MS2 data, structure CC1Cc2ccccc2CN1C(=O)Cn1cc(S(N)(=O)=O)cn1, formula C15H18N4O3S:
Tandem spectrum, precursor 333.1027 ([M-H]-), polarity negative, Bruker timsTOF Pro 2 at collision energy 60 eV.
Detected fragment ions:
61.9699 | 2.6
63.9635 | 3.7
67.0303 | 5.7
77.9656 | 100.0
78.9734 | 4.7
79.9811 | 25.6
94.0408 | 3.0
107.0252 | 4.8
117.9835 | 8.2
146.0026 | 16.9
158.0017 | 3.9
